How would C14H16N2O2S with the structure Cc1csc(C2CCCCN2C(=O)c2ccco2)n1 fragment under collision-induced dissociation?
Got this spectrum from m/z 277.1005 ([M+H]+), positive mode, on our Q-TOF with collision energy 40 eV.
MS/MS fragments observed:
    m/z: 95.013, I: 100
    m/z: 100.022, I: 4
    m/z: 112.022, I: 7
    m/z: 137.030, I: 4
    m/z: 138.037, I: 4
    m/z: 151.045, I: 2
    m/z: 166.069, I: 7
    m/z: 178.086, I: 3
